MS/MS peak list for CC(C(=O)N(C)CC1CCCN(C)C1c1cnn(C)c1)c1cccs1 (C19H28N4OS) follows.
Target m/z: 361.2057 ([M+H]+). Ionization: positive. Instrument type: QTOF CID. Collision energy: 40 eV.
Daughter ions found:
95.061 = 65 = C5H7N2+, 108.081 = 10 = C7H10N+, 110.097 = 24 = C7H12N+, 111.027 = 20 = C6H7S+, 135.092 = 100 = C8H11N2+, 149.108 = 17 = C9H13N2+, 161.108 = 20 = C10H13N2+, 192.151 = 36 = C11H18N3+
Collision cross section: 185.1
